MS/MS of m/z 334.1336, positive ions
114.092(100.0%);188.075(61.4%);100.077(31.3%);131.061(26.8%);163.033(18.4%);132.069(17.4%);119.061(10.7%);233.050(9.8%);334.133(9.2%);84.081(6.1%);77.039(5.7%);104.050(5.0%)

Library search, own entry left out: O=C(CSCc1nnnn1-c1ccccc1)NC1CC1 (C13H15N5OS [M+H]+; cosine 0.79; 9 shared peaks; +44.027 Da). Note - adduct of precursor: [M+H]+. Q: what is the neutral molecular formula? C15H19N5O2S. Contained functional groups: amide; thioether; benzene ring; morpholine. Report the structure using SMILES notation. CC1CN(C(=O)CSCc2nnnn2-c2ccccc2)CCO1. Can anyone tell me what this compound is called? 1-(2-methylmorpholin-4-yl)-2-{[(1-phenyl-1H-1,2,3,4-tetrazol-5-yl)methyl]sulfanyl}ethan-1-one. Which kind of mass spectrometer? Bruker timsTOF Pro 2. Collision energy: stepped 20/40/60 eV. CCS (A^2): 178.4.
